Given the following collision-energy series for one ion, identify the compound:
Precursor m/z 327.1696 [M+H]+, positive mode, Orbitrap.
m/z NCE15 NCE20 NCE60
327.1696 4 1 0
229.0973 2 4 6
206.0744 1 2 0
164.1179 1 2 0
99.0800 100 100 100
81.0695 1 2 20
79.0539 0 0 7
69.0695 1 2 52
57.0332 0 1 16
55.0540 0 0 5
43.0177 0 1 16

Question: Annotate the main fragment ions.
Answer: 99.0800 C6H11O+, 81.0695 C6H9+, 69.0695 C5H9+, 57.0332 C3H5O+, 43.0177 C2H3O+
Question: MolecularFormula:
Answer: C19H22N2O3
Question: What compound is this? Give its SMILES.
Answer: CN(C(=O)c1ccc(OCC2CCOCC2)nc1)c1ccccc1
